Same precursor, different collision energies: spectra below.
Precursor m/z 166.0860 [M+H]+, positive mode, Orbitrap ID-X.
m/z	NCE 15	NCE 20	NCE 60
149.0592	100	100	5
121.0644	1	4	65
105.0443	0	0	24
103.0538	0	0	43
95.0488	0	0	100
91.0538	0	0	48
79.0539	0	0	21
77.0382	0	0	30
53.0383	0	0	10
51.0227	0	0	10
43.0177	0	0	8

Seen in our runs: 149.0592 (C9H9O2+) tops the low-energy scan, 95.0488 (C6H7O+) tops the high-energy scan.
Predicted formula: C9H11NO2. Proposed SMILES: Cc1ccc(C(=O)O)cc1CN.
